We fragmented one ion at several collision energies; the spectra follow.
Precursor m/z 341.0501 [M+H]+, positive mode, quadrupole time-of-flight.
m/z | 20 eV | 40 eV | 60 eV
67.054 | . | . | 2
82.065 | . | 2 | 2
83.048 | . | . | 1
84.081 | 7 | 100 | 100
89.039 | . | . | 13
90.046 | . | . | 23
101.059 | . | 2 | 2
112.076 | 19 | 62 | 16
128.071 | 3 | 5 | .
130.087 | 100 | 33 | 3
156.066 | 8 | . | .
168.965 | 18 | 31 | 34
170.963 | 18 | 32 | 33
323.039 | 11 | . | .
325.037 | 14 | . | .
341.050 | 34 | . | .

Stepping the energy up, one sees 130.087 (C6H12NO2+) lose its lead to 84.081 (C5H10N+).
Question: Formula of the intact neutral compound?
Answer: C14H17BrN2O3
Question: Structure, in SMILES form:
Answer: O=C(O)C1CCCN(C(=O)NCc2ccccc2Br)C1
Question: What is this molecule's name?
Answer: (3S)-1-{[(2-bromophenyl)methyl]carbamoyl}piperidine-3-carboxylic acid
